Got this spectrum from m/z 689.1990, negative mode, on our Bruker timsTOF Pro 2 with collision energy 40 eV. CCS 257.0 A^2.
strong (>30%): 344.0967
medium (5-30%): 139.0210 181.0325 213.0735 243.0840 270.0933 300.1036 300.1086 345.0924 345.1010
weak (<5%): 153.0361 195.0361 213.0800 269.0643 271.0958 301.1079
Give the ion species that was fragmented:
[2M-H]-
Which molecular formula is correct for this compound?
C18H19NO4S
RDBE:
10
Assigned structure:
Cc1ccc(CN(CC(=O)O)C(=O)c2cc3c(s2)CCOC3)cc1
